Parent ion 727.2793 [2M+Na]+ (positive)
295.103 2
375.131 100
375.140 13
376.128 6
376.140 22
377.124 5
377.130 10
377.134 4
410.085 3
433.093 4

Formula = C17H24N2O4S
Instrument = Bruker timsTOF Pro 2
Collision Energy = 40 eV
